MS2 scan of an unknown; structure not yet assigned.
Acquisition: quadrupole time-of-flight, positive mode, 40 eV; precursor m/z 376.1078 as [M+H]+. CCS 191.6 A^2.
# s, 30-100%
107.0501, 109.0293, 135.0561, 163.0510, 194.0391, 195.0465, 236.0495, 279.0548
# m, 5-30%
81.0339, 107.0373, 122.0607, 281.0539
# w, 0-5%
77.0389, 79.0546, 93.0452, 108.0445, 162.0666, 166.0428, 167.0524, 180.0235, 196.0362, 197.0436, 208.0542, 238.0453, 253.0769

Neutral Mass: 375.1001
Fragments: 279.0548 C11H11N4O3S+, 163.0510 C8H7N2O2+, 109.0293 C6H5O2+
Formula: C16H17N5O4S
Rdbe: 11
Groups: amide, urea, thioether, furan
Smiles: Cc1occc1-c1nnc(SCC(=O)NC(=O)NCc2ccco2)n1C
